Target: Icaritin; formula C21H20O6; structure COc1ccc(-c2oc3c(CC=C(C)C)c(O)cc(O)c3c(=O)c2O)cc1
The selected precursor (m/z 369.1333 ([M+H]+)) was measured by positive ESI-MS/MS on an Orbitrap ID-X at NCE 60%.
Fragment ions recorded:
43.0179 15
55.0179 20
107.0128 24
135.0441 100
187.0755 66
215.0705 16 C13H11O3+
243.0655 42 C14H11O4+
313.0710 90 C17H13O6+
